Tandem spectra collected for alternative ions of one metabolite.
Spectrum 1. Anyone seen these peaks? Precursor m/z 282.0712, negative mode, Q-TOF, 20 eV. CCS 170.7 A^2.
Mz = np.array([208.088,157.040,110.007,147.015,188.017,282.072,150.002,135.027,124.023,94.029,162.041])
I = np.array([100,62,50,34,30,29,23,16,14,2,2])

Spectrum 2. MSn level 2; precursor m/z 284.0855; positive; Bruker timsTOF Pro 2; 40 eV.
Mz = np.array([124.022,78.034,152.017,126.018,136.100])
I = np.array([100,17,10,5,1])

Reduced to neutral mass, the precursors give 283.0785 from 282.0712 as [M-H]-, 283.0782 from 284.0855 as [M+H]+.
Molecular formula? C15H13N3OS
Major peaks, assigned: from the [M+H]+ precursor, 152.017 C7H6NOS+; 124.022 C6H6NS+; 78.034 C5H4N+
Name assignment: N-[4-(cyanomethyl)phenyl]-2-(pyridin-2-ylsulfanyl)acetamide
Top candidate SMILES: N#CCc1ccc(NC(=O)CSc2ccccn2)cc1
